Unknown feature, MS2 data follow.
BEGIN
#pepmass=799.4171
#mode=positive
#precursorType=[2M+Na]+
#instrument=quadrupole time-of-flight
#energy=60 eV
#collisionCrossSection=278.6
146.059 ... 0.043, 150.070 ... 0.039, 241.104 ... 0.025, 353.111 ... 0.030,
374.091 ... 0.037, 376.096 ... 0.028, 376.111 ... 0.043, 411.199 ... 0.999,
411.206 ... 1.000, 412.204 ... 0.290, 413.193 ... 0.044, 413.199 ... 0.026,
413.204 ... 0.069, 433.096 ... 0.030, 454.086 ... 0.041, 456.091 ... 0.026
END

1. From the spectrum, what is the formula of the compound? C17H32N4O4S
2. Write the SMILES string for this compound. O1C(C)CN(S(=O)(=O)N2CCN(C(=O)NC3CCCCC3)CC2)CC1C
